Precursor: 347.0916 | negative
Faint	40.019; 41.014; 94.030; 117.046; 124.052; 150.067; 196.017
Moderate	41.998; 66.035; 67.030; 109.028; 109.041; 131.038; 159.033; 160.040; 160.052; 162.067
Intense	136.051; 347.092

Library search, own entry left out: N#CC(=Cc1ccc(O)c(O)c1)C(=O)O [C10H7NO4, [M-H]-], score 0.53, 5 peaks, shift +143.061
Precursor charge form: [M-H]-
Elemental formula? C16H17ClN4O3
Identify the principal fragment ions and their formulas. 160.040 C9H6NO2-, 136.051 C6H6N3O-, 66.035 C4H4N-
Calculate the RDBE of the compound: 10
Proposed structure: COc1cc(N2CCN(C(=O)c3cc(O)ccc3Cl)CC2)ncn1
Which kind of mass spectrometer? Orbitrap ID-X, MSn scans merged into one pseudo-MS2
CE: stepped or merged NCE 20/40/45/60
